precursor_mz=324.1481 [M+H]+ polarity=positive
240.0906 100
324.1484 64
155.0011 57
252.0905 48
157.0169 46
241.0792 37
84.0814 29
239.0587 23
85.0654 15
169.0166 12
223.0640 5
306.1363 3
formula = C16H22ClN3O2
smiles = O=C(c1cnc(NCC2CCCO2)c(Cl)c1)N1CCCCC1
instrument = Bruker timsTOF Pro 2
collision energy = 40 eV
ccs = 179.2
